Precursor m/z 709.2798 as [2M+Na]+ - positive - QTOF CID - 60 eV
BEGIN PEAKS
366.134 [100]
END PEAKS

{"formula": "C17H18FN5O2"}
